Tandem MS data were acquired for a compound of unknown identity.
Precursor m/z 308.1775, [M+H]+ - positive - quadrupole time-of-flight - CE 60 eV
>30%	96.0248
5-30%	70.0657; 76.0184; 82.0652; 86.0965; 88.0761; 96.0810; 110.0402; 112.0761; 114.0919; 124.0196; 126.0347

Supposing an [M+H]+ ion, M works out to 308.1775 - 1.0073 = 307.1702 Da.
Got 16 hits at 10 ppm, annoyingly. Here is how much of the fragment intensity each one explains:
C9H22FN9S -0.2 ppm, 83%
C16H22FN3O2 +2.0 ppm, 95%
C9H19F2N9O +7.0 ppm, 83%
C11H25N5O3S +7.9 ppm, 83%
C11H20F3N7 -9.8 ppm, 83%
C16H22FN3O2 (+2.0 ppm, RDBE 7) gives the best fit to the product ions.
Going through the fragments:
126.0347 C6H5FNO+, loss of C10H18N2O
124.0196 C6H3FNO+, loss of C10H20N2O
114.0919 C6H12NO+, loss of C10H11FN2O
112.0761 C6H10NO+, loss of C10H13FN2O
96.0248 C5H3FN+, loss of C11H20N2O2
88.0761 C4H10NO+, loss of C12H13FN2O
86.0965 C5H12N+, loss of C11H11FN2O2
76.0184 C5H2N+, loss of C11H21FN2O2
70.0657 C4H8N+, loss of C12H15FN2O2
Interpreted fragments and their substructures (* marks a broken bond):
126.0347 *C(=O)c1ccc(F)cn1
124.0196 *C(=O)c1ccc(F)cn1
114.0919 *CC1CN(C)CCO1
112.0761 *CC1CN(C)CCO1
What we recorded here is N-(cyclopropylmethyl)-5-fluoro-N-[(4-methylmorpholin-2-yl)methyl]pyridine-2-carboxamide, with formula C16H22FN3O2 and SMILES CN1CCOC(CN(CC2CC2)C(=O)c2ccc(F)cn2)C1.
